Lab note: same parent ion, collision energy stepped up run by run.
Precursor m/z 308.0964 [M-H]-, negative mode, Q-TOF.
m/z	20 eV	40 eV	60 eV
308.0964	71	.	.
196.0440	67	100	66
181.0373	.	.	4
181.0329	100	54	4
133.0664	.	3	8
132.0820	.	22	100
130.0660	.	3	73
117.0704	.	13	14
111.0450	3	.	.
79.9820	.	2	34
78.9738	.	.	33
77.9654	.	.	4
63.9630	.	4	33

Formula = C15H19NO4S
Name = 2-cyclopropyl-2-(2,3-dihydro-1H-indene-5-sulfonamido)propanoic acid
Smiles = CC(NS(=O)(=O)c1ccc2c(c1)CCC2)(C(=O)O)C1CC1
